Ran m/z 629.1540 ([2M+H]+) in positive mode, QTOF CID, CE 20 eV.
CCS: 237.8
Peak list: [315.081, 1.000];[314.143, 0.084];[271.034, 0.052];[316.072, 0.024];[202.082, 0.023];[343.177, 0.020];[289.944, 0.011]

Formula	C16H14N2O3S
